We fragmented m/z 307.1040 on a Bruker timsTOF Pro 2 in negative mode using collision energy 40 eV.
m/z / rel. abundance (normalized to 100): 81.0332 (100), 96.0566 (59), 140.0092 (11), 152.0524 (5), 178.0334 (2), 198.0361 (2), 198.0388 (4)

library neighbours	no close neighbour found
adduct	[M-H]-
candidate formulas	C14H23ClFO2P (+1.5 ppm), C14H17FN4OS (+1.8 ppm), C18H22Cl2 (+4.6 ppm), C15H26Cl2S (-6.3 ppm), C6H16ClF3N8O (+8.1 ppm); 43 CHNOPSFCl formulas within 10 ppm
formula	C14H17FN4OS
precursor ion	C14H16FN4OS-
fragments	152.0524 C8H7FNO-; 140.0092 C7H5FS-; 96.0566 C4H6N3-
smiles	CSCc1cc(C(=O)NCCc2nncn2C)ccc1F
